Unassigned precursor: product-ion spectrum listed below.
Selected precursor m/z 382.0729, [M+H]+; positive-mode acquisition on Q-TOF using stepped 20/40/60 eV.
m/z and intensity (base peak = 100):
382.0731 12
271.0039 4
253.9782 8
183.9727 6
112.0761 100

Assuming [M+H]+, what neutral mass results? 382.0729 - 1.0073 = 381.0656 Da.
formula_candidates=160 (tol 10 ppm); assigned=C17H17Cl2N3O3; error=+2.4 ppm; rdbe=10
Can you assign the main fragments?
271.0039 C11H9Cl2N2O2+, loss of C6H9NO
253.9782 C11H6Cl2NO2+, loss of C6H12N2O
183.9727 C8H4Cl2N+, loss of C9H14N2O3
112.0761 C6H10NO+, loss of C11H8Cl2N2O2
Hit: 2-(3,4-dichlorophenyl)-5-methyl-N-(1-methyl-2-oxopiperidin-4-yl)-1,3-oxazole-4-carboxamide, C17H17Cl2N3O3, Cc1oc(-c2ccc(Cl)c(Cl)c2)nc1C(=O)NC1CCN(C)C(=O)C1
